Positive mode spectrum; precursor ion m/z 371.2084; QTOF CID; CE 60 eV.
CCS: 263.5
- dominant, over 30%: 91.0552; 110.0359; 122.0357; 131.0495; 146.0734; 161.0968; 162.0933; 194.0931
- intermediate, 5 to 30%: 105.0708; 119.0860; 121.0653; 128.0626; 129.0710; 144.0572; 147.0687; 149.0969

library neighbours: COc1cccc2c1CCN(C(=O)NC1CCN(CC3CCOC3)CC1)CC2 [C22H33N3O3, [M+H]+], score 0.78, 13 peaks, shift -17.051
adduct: [M+H]+
formula: C20H26N4O3
fragments: 194.0931 C9H12N3O2+; 161.0968 C11H13O+; 146.0734 C8H8N3+; 122.0357 C5H4N3O+; 110.0359 C4H4N3O+
rdbe: 10
smiles: COc1cccc2c1CCN(C(=O)Nc1ccnn1CC1CCOC1)CC2
